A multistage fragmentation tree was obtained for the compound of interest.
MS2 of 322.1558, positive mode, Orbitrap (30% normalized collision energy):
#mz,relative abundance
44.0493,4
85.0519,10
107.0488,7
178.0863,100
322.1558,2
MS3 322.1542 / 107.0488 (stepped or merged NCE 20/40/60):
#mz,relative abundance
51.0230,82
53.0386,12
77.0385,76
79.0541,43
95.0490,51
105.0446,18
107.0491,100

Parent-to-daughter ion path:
C19H20N3O2+, minus C12H13N3O gives C7H7O+
Adduct: [M+H]+
Formula: C19H19N3O2
Smiles: O=C(COc1ccccc1)NCCn1cc(-c2ccccc2)cn1
